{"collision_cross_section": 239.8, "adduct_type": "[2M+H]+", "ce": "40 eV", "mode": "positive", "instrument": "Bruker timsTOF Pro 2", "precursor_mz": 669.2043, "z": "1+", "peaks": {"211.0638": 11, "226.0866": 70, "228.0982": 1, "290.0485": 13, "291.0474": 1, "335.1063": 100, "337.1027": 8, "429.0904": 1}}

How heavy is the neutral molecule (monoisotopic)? 334.0987
Which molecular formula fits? C16H18N2O4S
Identify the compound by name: N-ethyl-1-(3-methylfuran-2-carbonyl)-2,3-dihydro-1H-indole-6-sulfonamide
SMILES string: CCNS(=O)(=O)c1ccc2c(c1)N(C(=O)c1occc1C)CC2
